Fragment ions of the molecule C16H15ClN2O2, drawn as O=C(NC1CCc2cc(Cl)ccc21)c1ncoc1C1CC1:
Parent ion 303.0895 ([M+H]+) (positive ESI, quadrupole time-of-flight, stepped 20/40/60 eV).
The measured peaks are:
[109.100 (I=184) / 115.057 (I=351) / 143.061 (I=181) / 151.031 (I=1000)]
CCS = 247.6
